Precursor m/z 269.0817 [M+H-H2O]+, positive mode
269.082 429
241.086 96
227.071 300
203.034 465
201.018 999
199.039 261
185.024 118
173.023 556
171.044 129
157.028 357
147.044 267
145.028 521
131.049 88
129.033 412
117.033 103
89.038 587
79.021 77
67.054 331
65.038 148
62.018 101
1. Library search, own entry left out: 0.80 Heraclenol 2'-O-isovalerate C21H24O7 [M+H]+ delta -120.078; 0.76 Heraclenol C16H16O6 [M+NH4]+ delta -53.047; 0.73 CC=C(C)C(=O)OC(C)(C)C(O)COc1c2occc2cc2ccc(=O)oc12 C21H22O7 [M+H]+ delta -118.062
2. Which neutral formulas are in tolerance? C13H15FO6 (-1.0 ppm), C7H16FN4O5P (+2.6 ppm), C16H14O5 (+3.0 ppm), C14H16F2O2S (+3.8 ppm), C10H16F2O7 (-5.0 ppm); 19 CHNOPSFCl formulas within 5 ppm
3. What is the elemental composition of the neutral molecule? C16H14O5
4. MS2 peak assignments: 203.034 C11H7O4+, 201.018 C11H5O4+, 173.023 C10H5O3+, 157.028 C10H5O2+, 67.054 C5H7+
5. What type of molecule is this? Phenylpropanoids and polyketides > Coumarins and derivatives > Furanocoumarins
6. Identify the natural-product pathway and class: Shikimates and Phenylpropanoids / Coumarins
7. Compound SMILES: CC1(C)OC1COc1c2occc2cc2ccc(=O)oc12
8. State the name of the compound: Heraclenin
9. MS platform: Orbitrap ID-X
10. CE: stepped or merged NCE 20/30/60
